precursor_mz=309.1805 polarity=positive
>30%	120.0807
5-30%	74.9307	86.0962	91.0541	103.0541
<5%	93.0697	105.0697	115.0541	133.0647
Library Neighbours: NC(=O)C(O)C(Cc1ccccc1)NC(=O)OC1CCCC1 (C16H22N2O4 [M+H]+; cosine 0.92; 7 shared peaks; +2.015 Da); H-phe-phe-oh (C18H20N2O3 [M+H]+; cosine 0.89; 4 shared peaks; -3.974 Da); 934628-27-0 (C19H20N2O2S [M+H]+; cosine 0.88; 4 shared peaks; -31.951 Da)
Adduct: [M+H]+
Formula: C16H24N2O4
Precursor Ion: C16H25N2O4+
Fragments: 120.0807 C8H10N+; 103.0541 C8H7+; 93.0697 C7H9+; 91.0541 C7H7+; 86.0962 C5H12N+
Diagnostic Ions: 91.0541 = benzyl/tropylium, 86.0962 = leucine/isoleucine immonium
Class: Organic acids and derivatives > Peptidomimetics > Hybrid peptides
Np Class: Amino acids and Peptides; Small peptides; Dipeptides
Smiles: CC(C)CC(NC(=O)C(O)C(N)Cc1ccccc1)C(=O)O
Name: Bestatin
Instrument: Orbitrap ID-X
Collision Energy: NCE 60
